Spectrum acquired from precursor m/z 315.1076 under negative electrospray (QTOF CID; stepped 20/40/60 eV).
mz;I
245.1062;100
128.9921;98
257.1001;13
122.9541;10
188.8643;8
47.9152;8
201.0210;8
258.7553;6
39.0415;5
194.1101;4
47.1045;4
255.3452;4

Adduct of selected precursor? [M-H]-. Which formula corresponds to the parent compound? C13H15F3N4O2. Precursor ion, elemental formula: C13H14F3N4O2-. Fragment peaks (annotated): 257.1001 C11H12F3N4-, 245.1062 C12H13N4O2-. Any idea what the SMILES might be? Cc1nn(C)c2ncc(C(=O)NCC(C)(O)C(F)(F)F)cc12. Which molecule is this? 1,3-dimethyl-N-(3,3,3-trifluoro-2-hydroxy-2-methylpropyl)-1H-pyrazolo[3,4-b]pyridine-5-carboxamide.
